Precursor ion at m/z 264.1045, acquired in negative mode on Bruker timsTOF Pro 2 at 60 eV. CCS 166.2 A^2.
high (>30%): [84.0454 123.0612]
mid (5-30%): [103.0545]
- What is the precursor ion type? [M-H]-
- Give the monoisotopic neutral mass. 265.1114
- Formulas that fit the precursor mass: C14H16FNO3 (+1.3 ppm), C11H21Cl2N3 (+2.0 ppm), C11H17F2NO4 (-3.0 ppm), C14H19NO2S (-7.1 ppm); 17 CHNOPSFCl formulas within 10 ppm
- Identify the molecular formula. C14H16FNO3
- Assign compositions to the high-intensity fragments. 123.0612 C8H8F-, 103.0545 C8H7-, 84.0454 C4H6NO-
- Structure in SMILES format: Cc1cc(F)ccc1CCNC(=O)C1(C(=O)O)CC1
